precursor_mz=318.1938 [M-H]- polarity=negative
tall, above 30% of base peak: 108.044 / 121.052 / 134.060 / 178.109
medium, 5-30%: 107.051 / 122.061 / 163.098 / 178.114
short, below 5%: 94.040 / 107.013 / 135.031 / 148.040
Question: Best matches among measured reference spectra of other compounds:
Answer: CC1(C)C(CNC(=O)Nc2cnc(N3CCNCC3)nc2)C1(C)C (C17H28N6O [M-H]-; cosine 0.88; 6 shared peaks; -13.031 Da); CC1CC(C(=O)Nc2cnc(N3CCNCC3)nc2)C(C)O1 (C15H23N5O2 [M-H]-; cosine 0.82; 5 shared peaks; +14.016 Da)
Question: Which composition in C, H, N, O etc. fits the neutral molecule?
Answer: C16H25N5O2
Question: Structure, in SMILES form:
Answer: CC1CC(CC(=O)Nc2cnc(N3CCNCC3)nc2)C(C)O1
Question: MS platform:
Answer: Bruker timsTOF Pro 2
Question: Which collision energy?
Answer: 60 eV
Question: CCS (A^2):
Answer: 189.6
